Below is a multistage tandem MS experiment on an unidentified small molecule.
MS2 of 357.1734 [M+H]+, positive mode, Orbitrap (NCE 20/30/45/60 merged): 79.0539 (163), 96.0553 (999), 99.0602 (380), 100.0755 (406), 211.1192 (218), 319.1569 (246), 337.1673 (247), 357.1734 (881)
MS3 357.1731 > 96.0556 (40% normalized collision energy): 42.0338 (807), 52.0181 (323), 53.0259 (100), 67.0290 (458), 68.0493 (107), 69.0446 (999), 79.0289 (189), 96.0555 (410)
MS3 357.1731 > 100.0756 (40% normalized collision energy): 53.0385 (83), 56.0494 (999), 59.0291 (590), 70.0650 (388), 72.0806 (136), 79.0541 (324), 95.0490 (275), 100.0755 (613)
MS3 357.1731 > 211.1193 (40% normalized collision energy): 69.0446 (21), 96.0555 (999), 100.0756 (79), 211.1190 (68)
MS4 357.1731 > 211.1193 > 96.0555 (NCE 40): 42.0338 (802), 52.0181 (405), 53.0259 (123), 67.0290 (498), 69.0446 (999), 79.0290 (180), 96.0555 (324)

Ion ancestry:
C16H23F2N4O3+ -(C12H17F2NO3)-> C4H6N3+
C16H23F2N4O3+ -(C11H13F2N3O2)-> C5H10NO+
C16H23F2N4O3+ -(C7H8F2O)-> C9H15N4O2+ -(C5H9NO2)-> C4H6N3+
Which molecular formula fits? C16H22F2N4O3. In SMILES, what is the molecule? O=C(Nc1ccn(CC(=O)N2CCOCC2)n1)C1CCC(F)(F)CC1.
